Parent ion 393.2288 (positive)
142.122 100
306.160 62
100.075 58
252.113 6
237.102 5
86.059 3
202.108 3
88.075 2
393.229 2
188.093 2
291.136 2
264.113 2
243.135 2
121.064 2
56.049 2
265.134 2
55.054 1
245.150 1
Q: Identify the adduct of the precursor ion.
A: [M+H]+
Q: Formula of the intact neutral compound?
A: C23H28N4O2
Q: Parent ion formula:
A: C23H29N4O2+
Q: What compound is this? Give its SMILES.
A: O(C)c1ccc(-c2nc(NC(CC)CN3CCOCC3)c3ccccc3n2)cc1
Q: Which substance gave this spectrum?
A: 2-(4-METHOXYPHENYL)-N-[1-(MORPHOLIN-4-YL)BUTAN-2-YL]QUINAZOLIN-4-AMINE
Q: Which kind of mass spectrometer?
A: Orbitrap ID-X
Q: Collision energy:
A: 45% (normalized)
